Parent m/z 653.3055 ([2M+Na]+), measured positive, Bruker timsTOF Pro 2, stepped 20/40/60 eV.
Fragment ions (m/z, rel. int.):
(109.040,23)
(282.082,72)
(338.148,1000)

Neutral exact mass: 315.1583. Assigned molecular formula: C17H21N3O3. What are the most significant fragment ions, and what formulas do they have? 338.148 C17H21N3NaO3+. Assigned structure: Cc1c(C(=O)Nc2ccccc2CC(=O)O)cnn1C(C)(C)C.
